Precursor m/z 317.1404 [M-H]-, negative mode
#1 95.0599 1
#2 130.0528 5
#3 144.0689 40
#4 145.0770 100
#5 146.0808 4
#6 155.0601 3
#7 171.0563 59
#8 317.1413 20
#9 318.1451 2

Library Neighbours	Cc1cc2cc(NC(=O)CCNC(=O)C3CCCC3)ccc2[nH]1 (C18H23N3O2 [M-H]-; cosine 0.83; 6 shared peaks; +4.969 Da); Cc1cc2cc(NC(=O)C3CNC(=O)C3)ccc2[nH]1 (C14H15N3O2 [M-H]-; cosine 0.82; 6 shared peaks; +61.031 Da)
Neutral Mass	318.1481
Formula	C19H18N4O
Groups	amide; benzene ring; pyridine; indole; imidazole
Smiles	Cc1cc2cc(NC(=O)Cc3cn4cccc(C)c4n3)ccc2[nH]1
Instrument	Bruker timsTOF Pro 2
Collision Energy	40 eV
Ccs	174.4
